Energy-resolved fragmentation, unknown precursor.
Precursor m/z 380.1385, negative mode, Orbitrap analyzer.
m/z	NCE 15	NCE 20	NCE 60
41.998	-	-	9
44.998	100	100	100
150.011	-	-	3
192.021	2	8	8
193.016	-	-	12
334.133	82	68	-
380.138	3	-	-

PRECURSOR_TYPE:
[M+HCOO]-
Which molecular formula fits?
C17H22ClN3O2
SMILES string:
CC1CCCN(C(=O)NC2CC(=O)N(c3ccc(Cl)cc3)C2)C1
